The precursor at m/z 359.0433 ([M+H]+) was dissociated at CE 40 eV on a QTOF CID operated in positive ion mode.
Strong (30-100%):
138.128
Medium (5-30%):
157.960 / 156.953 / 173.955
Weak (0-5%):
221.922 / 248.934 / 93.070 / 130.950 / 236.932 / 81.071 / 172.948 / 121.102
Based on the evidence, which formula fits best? C14H19BrN2O2S. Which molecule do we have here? 3-bromo-5-({3,3-dimethyl-octahydrocyclopenta[b]pyrrol-1-yl}sulfonyl)pyridine. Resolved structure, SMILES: CC1(C)CN(S(=O)(=O)c2cncc(Br)c2)C2CCCC21.
